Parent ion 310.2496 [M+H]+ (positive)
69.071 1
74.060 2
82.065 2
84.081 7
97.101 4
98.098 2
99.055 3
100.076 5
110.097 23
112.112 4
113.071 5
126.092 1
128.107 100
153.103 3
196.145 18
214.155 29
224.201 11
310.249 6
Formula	C17H31N3O2
Diagnostic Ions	84.081 = tetrahydropyridinium (piperidine type)
Smiles	O=C1NCCN1C1CCCN(CCOC2CCCCCC2)C1
Instrument	Bruker timsTOF Pro 2
Collision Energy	40 eV
Ccs	176.9
